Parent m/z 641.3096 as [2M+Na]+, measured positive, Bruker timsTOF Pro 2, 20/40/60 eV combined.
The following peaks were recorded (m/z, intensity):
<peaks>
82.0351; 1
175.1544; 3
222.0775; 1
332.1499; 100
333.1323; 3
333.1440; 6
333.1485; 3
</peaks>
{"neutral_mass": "309.1590", "formula": "C17H19N5O", "smiles": "CCOc1ccc(C2CC2Nc2ccc3nnc(C)n3n2)cc1"}
